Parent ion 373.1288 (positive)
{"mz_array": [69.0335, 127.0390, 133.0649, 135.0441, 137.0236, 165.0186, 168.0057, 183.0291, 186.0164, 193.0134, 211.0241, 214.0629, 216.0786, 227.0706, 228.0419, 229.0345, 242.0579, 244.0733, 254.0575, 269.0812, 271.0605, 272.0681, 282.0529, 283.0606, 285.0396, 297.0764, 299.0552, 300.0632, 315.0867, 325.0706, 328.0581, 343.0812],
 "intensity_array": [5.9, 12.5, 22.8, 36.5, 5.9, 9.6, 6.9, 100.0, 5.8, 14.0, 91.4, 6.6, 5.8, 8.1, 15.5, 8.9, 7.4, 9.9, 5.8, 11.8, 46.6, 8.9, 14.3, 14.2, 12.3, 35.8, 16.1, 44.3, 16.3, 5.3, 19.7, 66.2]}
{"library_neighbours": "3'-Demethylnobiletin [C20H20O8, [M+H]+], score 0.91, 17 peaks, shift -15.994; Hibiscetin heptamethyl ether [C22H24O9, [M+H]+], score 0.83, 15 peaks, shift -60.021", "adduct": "[M+H]+", "formula": "C20H20O7", "np_class": "Shikimates and Phenylpropanoids / Flavonoids", "name": "Tangeretin", "smiles": "COc1ccc(-c2cc(=O)c3c(OC)c(OC)c(OC)c(OC)c3o2)cc1", "reported_from": "Citrus reticulata, Citrus deliciosa, Citrus unshiu and others", "instrument": "Orbitrap ID-X", "collision_energy": "60% (normalized)"}
